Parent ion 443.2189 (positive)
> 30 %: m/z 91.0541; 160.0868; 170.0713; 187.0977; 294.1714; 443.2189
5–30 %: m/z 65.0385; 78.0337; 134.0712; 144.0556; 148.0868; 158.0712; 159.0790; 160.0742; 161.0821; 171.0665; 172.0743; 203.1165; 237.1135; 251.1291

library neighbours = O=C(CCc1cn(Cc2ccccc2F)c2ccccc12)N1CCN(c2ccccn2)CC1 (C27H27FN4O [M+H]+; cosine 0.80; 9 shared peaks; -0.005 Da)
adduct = [M+H]+
neutral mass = 442.2117
formula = C25H26N6O2
diagnostic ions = 91.0541 = benzyl/tropylium
class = Benzene and substituted derivatives
smiles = COc1ccc(NC(=O)N2CCC3(C2)Nc2cccnc2N=C3NCc2ccccc2)cc1
instrument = Orbitrap ID-X, MSn scans merged into one pseudo-MS2
collision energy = NCE 20/40/45/60 merged
